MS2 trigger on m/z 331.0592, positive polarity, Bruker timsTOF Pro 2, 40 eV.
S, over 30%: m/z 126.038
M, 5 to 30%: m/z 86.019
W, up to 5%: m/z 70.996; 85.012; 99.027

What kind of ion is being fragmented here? [M+H]+
Which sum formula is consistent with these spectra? C13H15FN2O3S2
Calc. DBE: 7
Functional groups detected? methoxy, sulfonamide, benzene ring, thiazole, aryl fluoride
Resolved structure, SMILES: COc1cc(S(=O)(=O)NCc2nc(C)c(C)s2)ccc1F
